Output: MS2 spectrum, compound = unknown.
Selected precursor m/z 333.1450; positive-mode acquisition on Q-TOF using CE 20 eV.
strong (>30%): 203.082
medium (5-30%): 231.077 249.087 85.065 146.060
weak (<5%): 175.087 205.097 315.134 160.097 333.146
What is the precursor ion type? [M+H]+
Major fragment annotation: 249.087 C12H13N2O4+; 231.077 C12H11N2O3+; 203.082 C11H11N2O2+; 146.060 C9H8NO+; 85.065 C5H9O+
Calculated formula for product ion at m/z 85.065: C5H9O+
m/z 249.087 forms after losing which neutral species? C5H8O
What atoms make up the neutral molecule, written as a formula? C17H20N2O5
Proposed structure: C1CC(N(CC(=O)O)C(=O)C(C)Oc2ccccc2C#N)CCO1
Compound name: 2-[2-(2-cyanophenoxy)-N-(oxan-4-yl)propanamido]acetic acid
